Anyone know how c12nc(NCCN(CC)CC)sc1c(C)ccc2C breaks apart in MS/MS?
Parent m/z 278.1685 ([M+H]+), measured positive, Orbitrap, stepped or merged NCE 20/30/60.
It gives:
big peaks [>30%]: 205.079 [C11H13N2S+],100.112 [C6H14N+],278.169 [C15H24N3S+]
mid-size peaks [5-30%]: 72.081 [C4H10N+],44.049 [C2H6N+],164.053 [C9H10NS+],178.069
small peaks [<5%]: 137.042,163.045 [C9H9NS+]
